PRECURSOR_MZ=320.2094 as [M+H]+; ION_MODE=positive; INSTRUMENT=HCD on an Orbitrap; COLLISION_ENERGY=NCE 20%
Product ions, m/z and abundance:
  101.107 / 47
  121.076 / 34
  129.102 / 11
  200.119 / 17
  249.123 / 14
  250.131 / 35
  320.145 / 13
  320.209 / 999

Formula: C16H25N5O2
Smiles: CCCCCn1c(N2CCCCC2)nc2c1c(=O)[nH]c(=O)n2C
Name: 3-methyl-7-pentyl-8-piperidin-1-ylpurine-2,6-dione
